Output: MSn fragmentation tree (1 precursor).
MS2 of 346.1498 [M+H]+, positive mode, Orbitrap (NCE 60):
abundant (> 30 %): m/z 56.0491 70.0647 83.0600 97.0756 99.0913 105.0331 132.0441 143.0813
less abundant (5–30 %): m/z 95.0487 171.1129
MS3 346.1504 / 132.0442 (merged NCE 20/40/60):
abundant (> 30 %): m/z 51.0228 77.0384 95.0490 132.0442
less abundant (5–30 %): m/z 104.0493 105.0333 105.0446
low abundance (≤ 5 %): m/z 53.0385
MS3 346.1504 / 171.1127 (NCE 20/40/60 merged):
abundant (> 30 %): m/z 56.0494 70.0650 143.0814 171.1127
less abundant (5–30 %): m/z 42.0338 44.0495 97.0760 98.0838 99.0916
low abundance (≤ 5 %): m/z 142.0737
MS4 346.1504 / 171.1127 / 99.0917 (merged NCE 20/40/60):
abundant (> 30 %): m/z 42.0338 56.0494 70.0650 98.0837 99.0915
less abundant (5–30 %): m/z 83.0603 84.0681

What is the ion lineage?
C16H20N5O4+, minus C8H5N3O2 gives C8H15N2O2+, minus C3H4O2 gives C5H11N2+
What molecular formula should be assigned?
C16H19N5O4
Molecular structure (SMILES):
CCOC(=O)N1CCN(C(=O)Cn2nnc3ccccc3c2=O)CC1
